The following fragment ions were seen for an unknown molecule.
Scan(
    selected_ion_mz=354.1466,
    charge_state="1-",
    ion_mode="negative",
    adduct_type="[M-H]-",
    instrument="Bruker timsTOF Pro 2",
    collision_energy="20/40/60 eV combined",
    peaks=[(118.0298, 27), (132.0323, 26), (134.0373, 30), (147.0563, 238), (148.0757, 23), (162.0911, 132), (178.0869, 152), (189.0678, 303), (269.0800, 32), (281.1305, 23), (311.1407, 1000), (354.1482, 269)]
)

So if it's [M-H]-, the molecule itself is 354.1466 + 1.0073 = 355.1539 Da.
Formula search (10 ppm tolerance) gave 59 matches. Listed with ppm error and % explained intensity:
C12H21N9O2S 0.0 ppm, 98%
C16H22FN3O5 -1.3 ppm, 98%
C19H21N3O4 +1.9 ppm, 100%
C14H22ClN7O2 +4.3 ppm, 98%
C13H22N7O3P +4.8 ppm, 98%
Best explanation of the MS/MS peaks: C19H21N3O4 (+1.9 ppm, RDBE 11).
Assigned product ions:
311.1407 C18H19N2O3-, loss of isocyanic acid (CHNO)
189.0678 C10H9N2O2-, loss of C9H11NO2
178.0869 C10H12NO2-, loss of C9H8N2O2
162.0911 C10H12NO-, loss of C9H8N2O3
147.0563 C8H7N2O-, loss of C11H13NO3
Everything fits C#CC(NC(=O)Cc1nnc(-c2ccccc2OC)o1)C1CCOCC1, a C19H21N3O4 molecule.
